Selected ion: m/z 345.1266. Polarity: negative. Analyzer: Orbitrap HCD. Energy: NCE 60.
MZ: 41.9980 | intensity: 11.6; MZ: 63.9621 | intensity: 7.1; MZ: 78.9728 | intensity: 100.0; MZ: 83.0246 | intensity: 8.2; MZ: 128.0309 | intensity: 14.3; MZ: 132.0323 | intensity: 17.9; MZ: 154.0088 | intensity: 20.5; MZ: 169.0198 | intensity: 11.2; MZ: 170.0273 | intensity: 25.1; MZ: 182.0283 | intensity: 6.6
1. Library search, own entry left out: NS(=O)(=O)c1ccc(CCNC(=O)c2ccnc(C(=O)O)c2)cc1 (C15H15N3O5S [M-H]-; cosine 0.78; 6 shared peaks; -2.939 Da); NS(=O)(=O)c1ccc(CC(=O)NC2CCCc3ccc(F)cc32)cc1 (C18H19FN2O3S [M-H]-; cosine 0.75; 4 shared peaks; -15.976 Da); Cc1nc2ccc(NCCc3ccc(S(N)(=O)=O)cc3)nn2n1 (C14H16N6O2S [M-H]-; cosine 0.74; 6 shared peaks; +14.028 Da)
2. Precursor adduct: [M-H]-
3. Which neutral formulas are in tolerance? C12H25Cl2FN4O2 (0.0 ppm), C14H26F3O2PS (-1.3 ppm), C15H24Cl2N4O (+3.4 ppm), C16H21F3N2OS (+3.5 ppm), C18H22N2O3S (-3.6 ppm); 38 CHNOPSFCl formulas within 5 ppm
4. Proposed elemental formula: C18H22N2O3S
5. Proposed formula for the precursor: C18H21N2O3S-
6. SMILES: CCC(C(=O)NCCc1ccc(S(N)(=O)=O)cc1)c1ccccc1
